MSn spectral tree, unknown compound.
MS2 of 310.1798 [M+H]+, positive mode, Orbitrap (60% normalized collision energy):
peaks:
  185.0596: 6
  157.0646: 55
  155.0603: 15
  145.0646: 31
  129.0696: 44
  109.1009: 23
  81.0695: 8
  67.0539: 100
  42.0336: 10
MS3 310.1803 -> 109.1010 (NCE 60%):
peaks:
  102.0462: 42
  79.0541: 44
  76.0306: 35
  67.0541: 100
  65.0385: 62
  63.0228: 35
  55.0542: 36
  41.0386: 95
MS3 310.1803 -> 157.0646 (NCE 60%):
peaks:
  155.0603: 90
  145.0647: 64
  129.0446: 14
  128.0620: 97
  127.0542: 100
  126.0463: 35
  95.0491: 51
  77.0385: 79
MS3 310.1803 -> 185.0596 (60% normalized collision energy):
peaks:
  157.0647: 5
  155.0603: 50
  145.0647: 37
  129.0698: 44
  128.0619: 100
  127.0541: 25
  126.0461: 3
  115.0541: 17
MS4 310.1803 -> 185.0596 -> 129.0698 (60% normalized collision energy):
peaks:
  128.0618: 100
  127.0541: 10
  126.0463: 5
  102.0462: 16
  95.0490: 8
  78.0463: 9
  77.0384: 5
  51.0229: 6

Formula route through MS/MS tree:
C20H24NO2+ -(C12H11NO2)-> C8H13+
C20H24NO2+ -(C9H15NO)-> C11H9O+
C20H24NO2+ -(C8H15N)-> C12H9O2+ -(C2O2)-> C10H9+
Formula: C20H23NO2
Smiles: O=C(COc1ccc2ccccc2c1)NCCC1=CCCCC1
